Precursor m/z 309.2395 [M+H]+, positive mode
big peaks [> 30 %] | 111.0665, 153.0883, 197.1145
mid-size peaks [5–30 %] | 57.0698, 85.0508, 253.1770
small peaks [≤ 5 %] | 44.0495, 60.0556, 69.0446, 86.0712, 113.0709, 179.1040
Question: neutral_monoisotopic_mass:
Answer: 308.2325
Question: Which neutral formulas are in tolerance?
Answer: C15H28N6O (-0.8 ppm), C17H31F3O (-1.5 ppm), C14H32N2O5 (+3.6 ppm), C12H29FN6O2 (-4.5 ppm); 5 CHNOPSFCl formulas within 5 ppm
Question: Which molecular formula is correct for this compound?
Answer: C15H28N6O
Question: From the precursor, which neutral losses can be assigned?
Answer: C4H8 (butene) to 253.1770
Question: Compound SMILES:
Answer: CCC(C)Nc1nc(NC(C)(C)C)nc(N2CCOCC2)n1
Question: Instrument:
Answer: Orbitrap ID-X
Question: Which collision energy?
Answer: NCE 60%
